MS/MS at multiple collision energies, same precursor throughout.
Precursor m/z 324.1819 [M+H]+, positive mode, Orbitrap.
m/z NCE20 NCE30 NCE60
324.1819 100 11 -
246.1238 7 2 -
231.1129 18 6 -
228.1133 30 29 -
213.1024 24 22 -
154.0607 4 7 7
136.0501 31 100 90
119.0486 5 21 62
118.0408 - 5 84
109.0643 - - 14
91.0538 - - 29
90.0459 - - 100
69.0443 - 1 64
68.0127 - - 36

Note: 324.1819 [C18H22N5O+] is the top peak at low CE, replaced by 90.0459 [C7H6+] once the energy is high.
1. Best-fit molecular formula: C18H21N5O
2. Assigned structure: Cc1cc(C)n(Cc2cccc(C(=O)Nc3c(C)n[nH]c3C)c2)n1
